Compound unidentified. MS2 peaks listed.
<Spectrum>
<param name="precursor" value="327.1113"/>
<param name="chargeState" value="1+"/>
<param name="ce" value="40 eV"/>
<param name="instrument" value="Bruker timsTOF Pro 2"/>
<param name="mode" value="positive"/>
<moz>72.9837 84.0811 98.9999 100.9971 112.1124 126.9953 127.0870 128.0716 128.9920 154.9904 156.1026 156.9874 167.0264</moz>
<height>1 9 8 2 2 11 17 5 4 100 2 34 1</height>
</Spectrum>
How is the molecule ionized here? [M+H]+. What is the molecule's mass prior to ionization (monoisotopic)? 326.1033. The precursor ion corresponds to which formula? C15H20ClN2O4+. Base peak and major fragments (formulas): 154.9904 C7H4ClO2+; 128.0716 C6H10NO2+; 127.0870 C6H11N2O+; 126.9953 C6H4ClO+; 98.9999 C5H4Cl+; 84.0811 C5H10N+. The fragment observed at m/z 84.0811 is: C5H10N+. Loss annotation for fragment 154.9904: C8H16N2O2. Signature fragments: 84.0811 = tetrahydropyridinium (piperidine type). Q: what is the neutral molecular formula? C15H19ClN2O4. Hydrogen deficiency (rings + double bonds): 7. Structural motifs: amide; phenol; carbamate; benzene ring; piperidine; aryl chloride. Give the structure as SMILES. CCOC(=O)N1CCC(NC(=O)c2ccc(O)c(Cl)c2)CC1.
